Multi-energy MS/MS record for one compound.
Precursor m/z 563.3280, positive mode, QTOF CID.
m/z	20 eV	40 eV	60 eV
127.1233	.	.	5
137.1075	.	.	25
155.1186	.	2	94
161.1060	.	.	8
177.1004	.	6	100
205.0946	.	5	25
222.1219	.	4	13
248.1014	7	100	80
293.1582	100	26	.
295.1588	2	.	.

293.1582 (C12H22N4NaO3+) is most intense at low collision energy but is overtaken by 177.1004 (C8H14N2NaO+) at high collision energy.
What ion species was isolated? [2M+Na]+. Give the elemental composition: C12H22N4O3. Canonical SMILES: N(C)(CC(=O)NC(=O)NCC)C1CCCCNC1=O.
